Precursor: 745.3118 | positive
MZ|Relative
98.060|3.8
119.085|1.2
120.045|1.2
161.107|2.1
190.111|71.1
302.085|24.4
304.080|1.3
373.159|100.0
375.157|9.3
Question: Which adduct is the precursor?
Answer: [2M+H]+
Question: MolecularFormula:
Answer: C20H24N2O3S
Question: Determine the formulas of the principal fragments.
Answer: 302.085 C16H16NO3S+, 190.111 C11H14N2O+, 98.060 C5H8NO+
Question: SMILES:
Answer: Cc1cc(C)c(S(=O)(=O)Nc2ccc(C(=O)N3CCCC3)cc2)c(C)c1
Question: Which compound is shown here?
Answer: 2,4,6-trimethyl-N-[4-(pyrrolidine-1-carbonyl)phenyl]benzene-1-sulfonamide
Question: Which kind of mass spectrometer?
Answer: Bruker timsTOF Pro 2
Question: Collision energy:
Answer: 60 eV
Question: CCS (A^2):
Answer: 274.2
